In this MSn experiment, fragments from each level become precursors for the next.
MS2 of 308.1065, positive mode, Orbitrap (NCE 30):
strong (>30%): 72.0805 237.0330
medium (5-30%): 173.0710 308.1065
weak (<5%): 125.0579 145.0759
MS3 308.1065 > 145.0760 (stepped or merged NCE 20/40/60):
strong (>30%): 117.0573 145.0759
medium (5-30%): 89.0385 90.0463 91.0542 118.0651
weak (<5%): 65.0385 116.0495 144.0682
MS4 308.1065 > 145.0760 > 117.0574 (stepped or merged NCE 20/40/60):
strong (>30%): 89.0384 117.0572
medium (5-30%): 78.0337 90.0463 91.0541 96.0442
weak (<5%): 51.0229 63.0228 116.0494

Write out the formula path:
C14H18N3O3S+ -(C5H9NO3S)-> C9H9N2+ -(CH2N)-> C8H7N+
{"adduct": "[M+H]+", "formula": "C14H17N3O3S", "smiles": "O=S(=O)(NCc1ccc(-c2ccco2)nc1)N1CCCC1"}
